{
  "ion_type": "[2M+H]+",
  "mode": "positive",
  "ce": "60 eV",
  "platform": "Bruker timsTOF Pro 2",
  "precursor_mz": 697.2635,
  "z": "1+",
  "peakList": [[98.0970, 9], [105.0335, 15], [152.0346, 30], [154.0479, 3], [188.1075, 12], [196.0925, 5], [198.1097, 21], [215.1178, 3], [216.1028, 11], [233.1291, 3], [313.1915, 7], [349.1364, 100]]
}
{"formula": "C18H18F2N2O3", "groups": "amide; methoxy; benzene ring; pyridine; piperidine; aryl fluoride", "smiles": "c1(C(=O)N2CCC(c3c(F)cccc3F)CC2)c[nH]c(=O)cc1OC"}
